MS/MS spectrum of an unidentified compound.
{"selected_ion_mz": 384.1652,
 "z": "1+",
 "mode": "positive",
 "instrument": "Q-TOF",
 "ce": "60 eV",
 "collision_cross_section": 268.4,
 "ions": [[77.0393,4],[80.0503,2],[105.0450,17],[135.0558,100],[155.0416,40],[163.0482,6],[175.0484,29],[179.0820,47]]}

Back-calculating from [M+H]+, 384.1652 - 1.0073 yields a neutral mass of 383.1579 Da.
Mass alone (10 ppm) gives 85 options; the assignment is C17H20F3N5O2, error +2.6 ppm, RDBE 9.
Subformula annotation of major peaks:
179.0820 C9H11N2O2+, loss of C8H10F3N3
175.0484 C7H6F3N2+, loss of C10H15N3O2
163.0482 C6H6F3N2+, loss of C11H15N3O2
155.0416 C7H5F2N2+, loss of C10H16FN3O2
135.0558 C7H7N2O+, loss of C10H14F3N3O
105.0450 C6H5N2+, loss of C11H16F3N3O2
For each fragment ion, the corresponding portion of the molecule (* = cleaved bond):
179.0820 *C(=O)c1n[nH]c2c1CC(C)OC2C
175.0484 *CCc1nccc(C(F)(F)F)n1
163.0482 *Cc1nccc(C(F)(F)F)n1
105.0450 *CCc1nccc(*)n1
So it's CC1Cc2c(C(=O)N(C)CCc3nccc(C(F)(F)F)n3)n[nH]c2C(C)O1, which fits C17H20F3N5O2.
